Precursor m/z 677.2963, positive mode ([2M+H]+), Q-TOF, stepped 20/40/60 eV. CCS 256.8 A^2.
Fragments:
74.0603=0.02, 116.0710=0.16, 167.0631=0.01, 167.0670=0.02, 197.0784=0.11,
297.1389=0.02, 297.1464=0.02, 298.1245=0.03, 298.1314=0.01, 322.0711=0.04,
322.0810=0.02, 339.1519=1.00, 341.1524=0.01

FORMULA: C17H20F2N2O3
FRAGMENTS: 339.1519 C17H21F2N2O3+
SMILES: CC(=O)N1CC(NC(=O)C2(c3ccc(F)cc3F)CCOCC2)C1
